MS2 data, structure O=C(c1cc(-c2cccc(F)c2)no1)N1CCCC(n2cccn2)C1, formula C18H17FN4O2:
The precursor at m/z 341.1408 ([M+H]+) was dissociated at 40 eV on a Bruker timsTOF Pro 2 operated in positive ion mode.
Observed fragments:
m/e: 84.081; 95.029; 134.041; 162.036; 190.031; 273.104
rel_int: 15; 5; 13; 100; 5; 4
CCS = 182.7
